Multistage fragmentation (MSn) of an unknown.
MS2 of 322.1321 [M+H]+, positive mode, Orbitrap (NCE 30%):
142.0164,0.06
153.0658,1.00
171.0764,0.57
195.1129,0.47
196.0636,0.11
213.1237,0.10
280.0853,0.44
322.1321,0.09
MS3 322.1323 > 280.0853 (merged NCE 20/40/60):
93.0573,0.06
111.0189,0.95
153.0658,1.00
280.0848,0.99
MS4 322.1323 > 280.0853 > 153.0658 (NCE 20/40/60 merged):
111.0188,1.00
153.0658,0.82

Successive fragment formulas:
C16H21ClN3O2+ -(C3H6)-> C13H15ClN3O2+ -(C6H6ClN)-> C7H9N2O2+
FORMULA: C16H20ClN3O2
SMILES: C(CC)n1cc(C(=O)Nc2ccccc2Cl)c(OCCC)n1
